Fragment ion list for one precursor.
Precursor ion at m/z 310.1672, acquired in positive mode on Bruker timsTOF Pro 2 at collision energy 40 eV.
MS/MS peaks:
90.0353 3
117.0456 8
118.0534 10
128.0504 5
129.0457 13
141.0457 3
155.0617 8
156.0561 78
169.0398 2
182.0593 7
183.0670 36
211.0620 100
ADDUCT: [M+H]+
FORMULA: C17H19N5O
GROUPS: amide; nitrile; benzene ring; pyrazole
SMILES: C=C(C)CN(CC)C(=O)c1ccc(-n2ncc(C#N)c2N)cc1
NAME: 4-(5-amino-4-cyano-1H-pyrazol-1-yl)-N-ethyl-N-(2-methylprop-2-en-1-yl)benzamide
